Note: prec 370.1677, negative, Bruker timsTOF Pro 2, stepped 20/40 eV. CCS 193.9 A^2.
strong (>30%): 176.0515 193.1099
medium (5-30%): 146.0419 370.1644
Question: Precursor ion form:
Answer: [M-H]-
Question: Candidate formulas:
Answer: C14H23ClFN9 (+0.2 ppm), C19H22FN5O2 (-2.1 ppm), C21H26ClN3O (-3.9 ppm), C18H29NO5S (-4.5 ppm), C16H23F2N5O3 (-5.2 ppm); 55 CHNOPSFCl formulas within 10 ppm
Question: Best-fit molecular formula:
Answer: C19H22FN5O2
Question: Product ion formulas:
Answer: 193.1099 C9H13N4O-, 176.0515 C10H7FNO-, 146.0419 C9H5FN-
Question: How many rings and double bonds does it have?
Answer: 11
Question: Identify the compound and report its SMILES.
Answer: COc1ccnc(N2CCN(C(=O)NC3CC3c3ccc(F)cc3)CC2)n1
